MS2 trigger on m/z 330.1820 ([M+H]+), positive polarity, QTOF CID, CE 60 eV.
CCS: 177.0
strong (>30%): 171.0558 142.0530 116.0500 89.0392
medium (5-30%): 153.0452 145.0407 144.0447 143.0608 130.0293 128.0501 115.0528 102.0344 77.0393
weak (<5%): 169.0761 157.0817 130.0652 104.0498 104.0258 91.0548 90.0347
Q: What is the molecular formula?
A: C18H23N3O3
Q: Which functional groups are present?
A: amide; methoxy; benzene ring; morpholine; pyrazole
Q: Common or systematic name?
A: 6-(methoxymethyl)-2,2-dimethyl-4-(1-phenyl-1H-pyrazole-5-carbonyl)morpholine
Q: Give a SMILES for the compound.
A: COCC1CN(C(=O)c2ccnn2-c2ccccc2)CC(C)(C)O1
